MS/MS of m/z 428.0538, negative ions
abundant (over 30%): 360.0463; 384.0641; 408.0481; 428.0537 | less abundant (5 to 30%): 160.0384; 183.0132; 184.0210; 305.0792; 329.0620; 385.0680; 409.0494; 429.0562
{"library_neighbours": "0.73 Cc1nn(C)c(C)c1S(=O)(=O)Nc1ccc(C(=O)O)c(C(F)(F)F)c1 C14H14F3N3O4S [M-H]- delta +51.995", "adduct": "[M-H]-", "formula": "C17H14F3N3O5S", "fragments": "408.0481 C17H12F2N3O5S-, 384.0641 C16H13F3N3O3S-, 360.0463 C16H11FN3O4S-, 329.0620 C16H13N2O4S-, 184.0210 C8H4F2NO2-, 160.0384 C7H5F3N-", "neutral_losses": "FH (hydrogen fluoride) to 408.0481; CO2 (carbon dioxide) to 384.0641", "smiles": "O=C(O)c1ccc(NS(=O)(=O)c2ccc3c(c2)n(C)c(=O)n3C)cc1C(F)(F)F", "instrument": "Bruker timsTOF Pro 2", "collision_energy": "40 eV", "ccs": "193.6"}
